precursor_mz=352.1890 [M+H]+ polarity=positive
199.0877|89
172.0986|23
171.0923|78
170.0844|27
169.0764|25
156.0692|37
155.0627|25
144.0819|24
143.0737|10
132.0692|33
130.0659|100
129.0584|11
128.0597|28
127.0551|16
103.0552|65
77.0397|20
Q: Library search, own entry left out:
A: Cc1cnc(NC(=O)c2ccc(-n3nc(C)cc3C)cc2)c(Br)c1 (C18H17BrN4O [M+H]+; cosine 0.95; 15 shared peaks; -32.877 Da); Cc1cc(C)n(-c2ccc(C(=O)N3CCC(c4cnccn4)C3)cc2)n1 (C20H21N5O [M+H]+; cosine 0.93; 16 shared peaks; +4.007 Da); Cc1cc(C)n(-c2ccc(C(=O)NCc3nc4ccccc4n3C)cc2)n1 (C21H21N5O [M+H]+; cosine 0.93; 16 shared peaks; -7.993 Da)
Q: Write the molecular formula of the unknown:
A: C18H21N7O
Q: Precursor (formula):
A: C18H22N7O+
Q: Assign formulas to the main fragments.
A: 199.0877 C12H11N2O+; 171.0923 C11H11N2+; 170.0844 C11H10N2+; 156.0692 C10H8N2+; 130.0659 C9H8N+
Q: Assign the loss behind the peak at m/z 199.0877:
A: C6H11N5
Q: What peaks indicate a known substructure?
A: 77.0397 = phenyl
Q: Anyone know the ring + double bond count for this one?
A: 12
Q: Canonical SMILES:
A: c1cc(-n2nc(C)cc2C)ccc1C(=O)N1CCCC(c2nnn[nH]2)C1
Q: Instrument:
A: Bruker timsTOF Pro 2
Q: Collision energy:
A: 60 eV
Q: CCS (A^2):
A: 178.3
